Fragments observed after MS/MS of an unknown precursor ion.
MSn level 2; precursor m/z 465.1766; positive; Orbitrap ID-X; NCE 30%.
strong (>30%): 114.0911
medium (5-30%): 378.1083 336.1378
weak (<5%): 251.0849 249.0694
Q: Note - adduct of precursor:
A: [M+H]+
Q: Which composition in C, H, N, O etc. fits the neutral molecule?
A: C22H26F2N4O3S
Q: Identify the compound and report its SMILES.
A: C1COCCN1CCn1c2c(c(SCC(=O)Nc3ccc(F)c(F)c3)nc1=O)CCCC2
